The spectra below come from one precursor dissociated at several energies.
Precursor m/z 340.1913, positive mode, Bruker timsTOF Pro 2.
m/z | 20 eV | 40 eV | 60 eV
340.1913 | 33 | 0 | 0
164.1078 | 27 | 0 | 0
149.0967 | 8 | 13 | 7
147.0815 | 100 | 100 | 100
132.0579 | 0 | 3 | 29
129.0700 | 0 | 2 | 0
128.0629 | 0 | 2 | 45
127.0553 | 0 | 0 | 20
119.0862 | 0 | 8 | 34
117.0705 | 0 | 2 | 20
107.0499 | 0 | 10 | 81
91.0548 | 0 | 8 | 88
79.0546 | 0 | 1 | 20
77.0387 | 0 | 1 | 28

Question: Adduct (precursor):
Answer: [M+H]+
Question: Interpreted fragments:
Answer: 164.1078 C10H14NO+, 149.0967 C10H13O+, 147.0815 C10H11O+, 132.0579 C9H8O+, 128.0629 C10H8+, 127.0553 C10H7+, 119.0862 C9H11+, 117.0705 C9H9+
Question: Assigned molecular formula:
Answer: C21H25NO3
Question: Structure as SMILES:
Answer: c1(OCCC)cccc(CC(=O)NCCc2ccc3c(c2)CCO3)c1
